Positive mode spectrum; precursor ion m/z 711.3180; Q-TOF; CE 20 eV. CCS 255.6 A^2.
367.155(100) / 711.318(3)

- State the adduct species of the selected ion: [2M+Na]+
- Mass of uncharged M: 344.1649
- Give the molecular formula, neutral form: C18H21FN4O2
